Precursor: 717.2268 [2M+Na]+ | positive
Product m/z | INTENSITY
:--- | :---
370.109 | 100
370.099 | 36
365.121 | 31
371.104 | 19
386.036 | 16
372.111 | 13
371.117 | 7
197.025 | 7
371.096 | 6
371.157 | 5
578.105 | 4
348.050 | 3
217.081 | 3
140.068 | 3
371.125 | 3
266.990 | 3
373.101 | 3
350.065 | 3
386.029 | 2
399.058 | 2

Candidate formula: C18H21NO4S. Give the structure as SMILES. Cc1ccc(S(C)(=O)=O)cc1C(=O)N1CCCCC1c1ccco1. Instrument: Bruker timsTOF Pro 2. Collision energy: 20/40/60 eV combined.
